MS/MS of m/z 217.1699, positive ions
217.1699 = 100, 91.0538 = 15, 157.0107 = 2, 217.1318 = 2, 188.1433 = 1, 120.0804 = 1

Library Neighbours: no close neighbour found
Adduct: [M+H]+
Neutral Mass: 216.1626
Formula: C14H20N2
Fragments: 91.0538 C7H7+
Groups: secondary amine; tertiary amine; benzene ring; piperidine
Smiles: c1ccc(CN2CCC3(CC2)CNC3)cc1
Instrument: Orbitrap ID-X
Collision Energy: 20% (normalized)
